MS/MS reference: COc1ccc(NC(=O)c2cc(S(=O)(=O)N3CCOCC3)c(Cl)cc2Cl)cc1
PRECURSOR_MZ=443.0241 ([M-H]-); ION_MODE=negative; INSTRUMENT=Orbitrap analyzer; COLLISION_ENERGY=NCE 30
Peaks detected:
64.9702	10
144.9619	4
160.9567	8
208.9237	27
293.9765	100
337.9665	5
